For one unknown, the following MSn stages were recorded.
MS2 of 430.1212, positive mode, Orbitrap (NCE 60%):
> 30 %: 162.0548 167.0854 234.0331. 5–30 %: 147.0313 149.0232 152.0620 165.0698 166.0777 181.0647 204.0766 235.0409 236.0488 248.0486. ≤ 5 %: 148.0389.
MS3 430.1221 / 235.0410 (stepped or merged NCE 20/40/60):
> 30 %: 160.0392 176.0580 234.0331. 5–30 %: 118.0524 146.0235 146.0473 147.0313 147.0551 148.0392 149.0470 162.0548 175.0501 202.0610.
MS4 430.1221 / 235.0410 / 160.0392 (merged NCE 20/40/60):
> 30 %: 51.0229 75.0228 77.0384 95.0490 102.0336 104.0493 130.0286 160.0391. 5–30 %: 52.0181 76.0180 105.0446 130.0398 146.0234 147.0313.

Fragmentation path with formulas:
C24H20N3O3S+, minus C14H11O gives C10H9N3O2S+
1. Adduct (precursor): [M+H]+
2. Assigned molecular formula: C24H19N3O3S
3. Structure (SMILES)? Cn1c(SCC(=O)c2ccc(-c3ccccc3)cc2)nnc1-c1ccc2c(c1)OCO2
